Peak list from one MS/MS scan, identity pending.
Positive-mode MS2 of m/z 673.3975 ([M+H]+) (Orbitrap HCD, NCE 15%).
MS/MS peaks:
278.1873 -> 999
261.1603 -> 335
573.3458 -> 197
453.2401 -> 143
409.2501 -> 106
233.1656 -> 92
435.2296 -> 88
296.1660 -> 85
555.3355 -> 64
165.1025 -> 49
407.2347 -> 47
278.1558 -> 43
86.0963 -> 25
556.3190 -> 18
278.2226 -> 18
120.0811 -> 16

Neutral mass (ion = [M+H]+): 673.3975 - 1.0073 = 672.3902 Da.
Elemental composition C39H52N4O6 (+2.3 ppm, RDBE 16), picked from 228 formulas within 5 ppm.
Fragment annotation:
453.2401 C26H33N2O5+, loss of C13H20N2O
435.2296 C26H31N2O4+, loss of C13H22N2O2
409.2501 C25H33N2O3+, loss of C14H20N2O3
407.2347 C25H31N2O3+, loss of C14H22N2O3
296.1660 C19H22NO2+, loss of C20H31N3O4
278.1873 C15H24N3O2+, loss of C24H29NO4
261.1603 C15H21N2O2+, loss of C24H32N2O4
233.1656 C14H21N2O+, loss of C25H32N2O5
165.1025 C9H13N2O+, loss of C30H40N2O5
Which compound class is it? Organic acids and derivatives > Peptidomimetics > Hybrid peptides
All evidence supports C39H52N4O6 with the connectivity CC(C)CC(NC(=O)C(Cc1ccccc1)CC(O)C(Cc1ccccc1)NC(=O)OC(C)(C)C)C(=O)NC(Cc1ccccc1)C(N)=O.
